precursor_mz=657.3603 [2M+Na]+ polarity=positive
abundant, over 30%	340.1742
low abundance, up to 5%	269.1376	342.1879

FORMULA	C16H23N5O2
SMILES	CC(=O)N1CC(C(=O)N2CCCC2c2ccc(N(C)C)nn2)C1
NAME	1-(3-{2-[6-(dimethylamino)pyridazin-3-yl]pyrrolidine-1-carbonyl}azetidin-1-yl)ethan-1-one
INSTRUMENT	Bruker timsTOF Pro 2
COLLISION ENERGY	stepped 20/40/60 eV
CCS	238.9
